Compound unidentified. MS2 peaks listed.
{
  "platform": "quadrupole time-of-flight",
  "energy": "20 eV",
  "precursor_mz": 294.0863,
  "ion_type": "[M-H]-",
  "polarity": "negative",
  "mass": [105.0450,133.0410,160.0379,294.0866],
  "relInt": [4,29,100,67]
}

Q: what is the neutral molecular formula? C14H12F3N3O
Contained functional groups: amide, pyridine, trifluoromethyl
Can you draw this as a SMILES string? c1(CNC(=O)c2ccc(C(F)(F)F)nc2C)ccccn1
